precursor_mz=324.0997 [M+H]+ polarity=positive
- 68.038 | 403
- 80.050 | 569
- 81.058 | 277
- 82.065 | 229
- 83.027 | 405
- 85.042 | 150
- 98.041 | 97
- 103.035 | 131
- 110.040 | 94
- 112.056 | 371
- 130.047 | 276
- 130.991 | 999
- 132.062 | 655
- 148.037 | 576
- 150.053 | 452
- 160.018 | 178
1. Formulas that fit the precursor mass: C15H18NO5P (+0.5 ppm), C12H16F3N3O2S (+2.8 ppm), C17H19ClFNS (+4.2 ppm), C17H14ClN5 (-4.2 ppm), C10H18F4NO4P (+4.5 ppm); 65 CHNOPSFCl formulas within 10 ppm
2. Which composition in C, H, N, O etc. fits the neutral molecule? C12H16F3N3O2S
3. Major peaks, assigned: 150.053 C6H7F3N+; 148.037 C6H5F3N+; 132.062 C6H8F2N+; 130.991 C3H3N2O2S+; 130.047 C6H6F2N+; 112.056 C6H7FN+; 81.058 C5H7N+; 68.038 C3H4N2+
4. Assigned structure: CC(C)n1cc(S(=O)(=O)N2CC=C(C(F)(F)F)CC2)cn1
5. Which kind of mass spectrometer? Bruker timsTOF Pro 2
6. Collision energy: 60 eV
7. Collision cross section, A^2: 167.3
